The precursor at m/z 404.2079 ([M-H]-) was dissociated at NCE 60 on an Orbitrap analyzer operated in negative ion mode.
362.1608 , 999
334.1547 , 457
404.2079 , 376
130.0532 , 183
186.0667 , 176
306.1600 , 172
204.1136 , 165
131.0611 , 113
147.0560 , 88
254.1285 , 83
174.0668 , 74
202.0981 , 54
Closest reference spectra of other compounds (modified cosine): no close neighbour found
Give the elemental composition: C23H27N5O2
Formula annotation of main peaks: 362.1608 C20H20N5O2-; 254.1285 C15H16N3O-; 204.1136 C11H14N3O-; 186.0667 C10H8N3O-; 174.0668 C9H8N3O-; 147.0560 C8H7N2O-; 131.0611 C8H7N2-; 130.0532 C8H6N2-
Predicted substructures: amide, ketone, benzene ring, piperidine, imidazole, pyrazole
Structural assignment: Cc1nc2ccc(C(=O)N3CCC4(CC3)CC(=O)c3c(cnn3C(C)C)C4)cc2[nH]1
